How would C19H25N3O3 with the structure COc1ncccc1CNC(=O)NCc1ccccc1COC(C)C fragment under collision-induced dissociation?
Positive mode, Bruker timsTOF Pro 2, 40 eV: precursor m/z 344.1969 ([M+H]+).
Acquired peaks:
idx;m/z;relative abundance
1;120.081;100
2;92.050;24
3;93.070;24
4;122.061;21
5;91.054;9
6;94.068;6
7;77.039;4
8;146.060;3
9;121.065;3
